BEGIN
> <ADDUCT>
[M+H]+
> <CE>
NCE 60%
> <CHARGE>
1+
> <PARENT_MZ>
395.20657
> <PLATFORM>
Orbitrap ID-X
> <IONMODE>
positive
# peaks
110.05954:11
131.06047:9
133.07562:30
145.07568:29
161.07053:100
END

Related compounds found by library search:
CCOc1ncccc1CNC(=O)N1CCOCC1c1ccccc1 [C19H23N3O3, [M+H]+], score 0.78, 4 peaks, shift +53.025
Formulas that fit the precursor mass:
C19H30ClF3N2O (-1.5 ppm), C12H27ClF4N8 (+2.4 ppm), C16H31ClN4O5 (+2.5 ppm), C22H26N4O3 (-3.0 ppm), C21H34Cl2F2 (-3.2 ppm); 40 CHNOPSFCl formulas within 5 ppm
Determine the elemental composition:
C22H26N4O3
Note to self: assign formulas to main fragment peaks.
161.07053 C9H9N2O+, 145.07568 C9H9N2+, 133.07562 C8H9N2+, 131.06047 C8H7N2+, 110.05954 C6H8NO+
Structure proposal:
Cc1ccc(N2CCCC(NC(=O)c3cccnc3N3CCOCC3)C2=O)cc1
